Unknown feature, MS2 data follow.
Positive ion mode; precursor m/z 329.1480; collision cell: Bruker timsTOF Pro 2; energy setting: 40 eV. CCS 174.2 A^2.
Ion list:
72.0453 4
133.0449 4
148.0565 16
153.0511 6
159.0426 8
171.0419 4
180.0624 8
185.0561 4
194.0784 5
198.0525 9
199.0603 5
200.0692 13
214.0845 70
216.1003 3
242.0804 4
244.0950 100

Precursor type [M+H]+; M(neutral) = 329.1480 - 1.0073 = 328.1407 Da.
Formula: C16H19F3N2O2, +2.6 ppm, RDBE 7 (one of 50 candidates at 10 ppm).
Observed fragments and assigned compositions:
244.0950 C12H13F3NO+, loss of C4H7NO
214.0845 C11H11F3N+, loss of C5H9NO2
200.0692 C10H9F3N+, loss of C6H11NO2
199.0603 C10H8F3N+, loss of C6H12NO2
198.0525 C10H7F3N+, loss of C6H13NO2
180.0624 C10H8F2N+, loss of C6H12FNO2
171.0419 C9H6F3+, loss of C7H14N2O2
159.0426 C8H6F3+, loss of C8H14N2O2
153.0511 C9H7F2+, loss of C7H13FN2O2
Portions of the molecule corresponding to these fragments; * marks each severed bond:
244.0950 *CN1CCOC(c2ccccc2C(F)(F)F)C1
171.0419 *CC(*)c1ccccc1C(F)(F)F
159.0426 *C(*)c1ccccc1C(F)(F)F
The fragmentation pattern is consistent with O=C(CN1CCOC(c2ccccc2C(F)(F)F)C1)NC1CC1, formula C16H19F3N2O2.
